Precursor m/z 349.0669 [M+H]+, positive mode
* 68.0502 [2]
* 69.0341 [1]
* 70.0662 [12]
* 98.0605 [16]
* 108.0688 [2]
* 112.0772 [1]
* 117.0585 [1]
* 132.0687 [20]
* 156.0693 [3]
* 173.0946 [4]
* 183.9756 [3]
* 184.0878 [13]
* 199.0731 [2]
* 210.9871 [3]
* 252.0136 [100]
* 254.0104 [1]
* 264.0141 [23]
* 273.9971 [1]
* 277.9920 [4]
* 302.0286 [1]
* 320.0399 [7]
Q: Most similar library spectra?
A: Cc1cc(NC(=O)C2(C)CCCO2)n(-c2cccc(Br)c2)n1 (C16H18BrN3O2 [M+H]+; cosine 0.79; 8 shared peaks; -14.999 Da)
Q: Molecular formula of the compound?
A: C15H17BrN4O
Q: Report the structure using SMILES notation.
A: Cc1cc(NC(=O)C2CCNC2)n(-c2cccc(Br)c2)n1
Q: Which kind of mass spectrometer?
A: Bruker timsTOF Pro 2
Q: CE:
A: 40 eV
Q: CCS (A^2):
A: 177.0
